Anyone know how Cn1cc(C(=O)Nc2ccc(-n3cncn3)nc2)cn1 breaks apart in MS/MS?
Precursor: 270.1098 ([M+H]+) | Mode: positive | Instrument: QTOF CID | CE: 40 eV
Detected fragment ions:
abundant (over 30%): [109.0401 [C5H5N2O+]	135.0668	201.0777 [C10H9N4O+]	243.0997]
less abundant (5 to 30%): [93.0451 [C5H5N2+]	94.0295 [C5H4NO+]	119.0245 [C6H3N2O+]	136.0513	146.0721	161.0462	173.0831 [C9H9N4+]]
low abundance (up to 5%): [105.0453 [C6H5N2+]]
CCS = 170.0
